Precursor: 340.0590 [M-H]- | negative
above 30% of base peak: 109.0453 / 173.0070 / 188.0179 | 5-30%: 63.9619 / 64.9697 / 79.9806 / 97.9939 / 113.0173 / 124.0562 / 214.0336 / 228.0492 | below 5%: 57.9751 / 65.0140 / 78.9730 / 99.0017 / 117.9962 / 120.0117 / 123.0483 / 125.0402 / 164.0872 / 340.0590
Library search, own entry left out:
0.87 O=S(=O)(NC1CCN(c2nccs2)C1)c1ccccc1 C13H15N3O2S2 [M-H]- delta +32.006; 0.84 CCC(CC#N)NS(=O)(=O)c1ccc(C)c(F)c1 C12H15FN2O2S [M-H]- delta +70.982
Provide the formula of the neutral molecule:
C14H16FN3O2S2
Identify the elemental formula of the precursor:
C14H15FN3O2S2-
Identify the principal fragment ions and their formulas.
113.0173 C4H5N2S-; 109.0453 C7H6F-; 97.9939 C3H2N2S-; 64.9697 HO2S-; 63.9619 O2S-
Proposed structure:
Cc1cc(S(=O)(=O)NC2CCN(c3nccs3)C2)ccc1F
Instrument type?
Orbitrap ID-X
Collision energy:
60% (normalized)
